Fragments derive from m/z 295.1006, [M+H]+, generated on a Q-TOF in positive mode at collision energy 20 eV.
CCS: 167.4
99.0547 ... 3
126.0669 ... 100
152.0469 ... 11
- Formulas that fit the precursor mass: C12H19FO5S (-1.4 ppm), C13H12F2N4O2 (+1.7 ppm), C18H15ClN2 (+3.2 ppm); 39 CHNOPSFCl formulas within 10 ppm
- Deduce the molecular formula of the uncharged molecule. C13H12F2N4O2
- For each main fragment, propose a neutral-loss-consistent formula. 152.0469 C6H6N3O2+
- Detected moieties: urea, benzene ring, aryl fluoride
- SMILES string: c1(F)ccc(F)c(CNC(=O)Nc2nccn(C)c2=O)c1
